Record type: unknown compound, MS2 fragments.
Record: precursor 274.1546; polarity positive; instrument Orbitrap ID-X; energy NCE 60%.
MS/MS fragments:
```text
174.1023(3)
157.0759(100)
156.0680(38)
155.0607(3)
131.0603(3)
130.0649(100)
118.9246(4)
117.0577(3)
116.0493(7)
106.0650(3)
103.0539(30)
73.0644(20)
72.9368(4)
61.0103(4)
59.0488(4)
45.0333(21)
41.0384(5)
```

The [M+H]+ assignment implies a neutral mass of 274.1546 - 1.0073 = 273.1473 Da.
Entry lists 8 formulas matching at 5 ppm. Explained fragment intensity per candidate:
C15H19N3O2 -1.5 ppm, 95%
C7H21ClFN7O -2.5 ppm, 13%
C10H19F4N3O +3.3 ppm, 14%
C8H16FN9O +4.2 ppm, 92%
Going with C15H19N3O2 here - most fragments fit it, -1.5 ppm off, RDBE 8.
Top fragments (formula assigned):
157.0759 C10H9N2+, loss of C5H11NO2
156.0680 C10H8N2+, loss of C5H12NO2
130.0649 C9H8N+, loss of C6H12N2O2
73.0644 C4H9O+, loss of C11H11N3O
45.0333 C2H5O+, loss of C13H15N3O
Fragment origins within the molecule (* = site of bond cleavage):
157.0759 *Cc1ccccc1-n1ccnc1
156.0680 *Cc1ccccc1-n1ccnc1
73.0644 *C(C)COC
Spectrum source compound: c1cncn1-c1ccccc1CNC(=O)C(C)COC, C15H19N3O2.
